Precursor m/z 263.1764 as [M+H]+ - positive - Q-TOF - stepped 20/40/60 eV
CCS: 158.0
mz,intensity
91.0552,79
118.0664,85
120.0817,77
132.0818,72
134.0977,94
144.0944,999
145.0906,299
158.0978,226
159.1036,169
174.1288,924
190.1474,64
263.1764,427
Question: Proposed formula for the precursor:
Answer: C15H23N2O2+
Question: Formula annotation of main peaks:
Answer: 174.1288 C12H16N+; 159.1036 C11H13N+; 158.0978 C11H12N+; 145.0906 C10H11N+; 144.0944 C11H12+
Question: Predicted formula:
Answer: C15H22N2O2
Question: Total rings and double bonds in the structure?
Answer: 6
Question: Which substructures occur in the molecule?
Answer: amide, methoxy, aniline nitrogen, benzene ring
Question: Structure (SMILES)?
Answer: CCC1CN(C)c2ccccc2CN1C(=O)COC
